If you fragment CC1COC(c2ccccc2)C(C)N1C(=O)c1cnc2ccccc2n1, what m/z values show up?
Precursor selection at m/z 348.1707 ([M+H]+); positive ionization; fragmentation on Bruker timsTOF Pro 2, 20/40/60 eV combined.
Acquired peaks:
348.171 (59), 244.108 (4), 221.107 (5), 215.082 (3), 214.098 (89), 190.123 (18), 186.067 (5), 176.107 (3), 174.128 (19), 157.039 (3), 156.056 (73), 131.061 (27), 129.045 (100), 117.070 (7), 115.055 (7), 105.071 (8), 104.050 (4), 102.034 (23), 100.076 (14), 91.054 (11)
CCS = 181.2
